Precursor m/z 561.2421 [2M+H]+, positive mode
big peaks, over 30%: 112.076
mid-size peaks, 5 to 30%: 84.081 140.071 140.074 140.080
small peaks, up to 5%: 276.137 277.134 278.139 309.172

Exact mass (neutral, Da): 280.1172. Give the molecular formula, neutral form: C12H16N4O4. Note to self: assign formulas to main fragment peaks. 140.071 C7H10NO2+; 112.076 C6H10NO+; 84.081 C5H10N+. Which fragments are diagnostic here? 84.081 = tetrahydropyridinium (piperidine type). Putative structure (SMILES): O=C(O)Cn1cc(NC(=O)CN2CCCCC2=O)cn1. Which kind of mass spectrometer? Bruker timsTOF Pro 2. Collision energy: 60 eV. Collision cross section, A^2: 229.2.
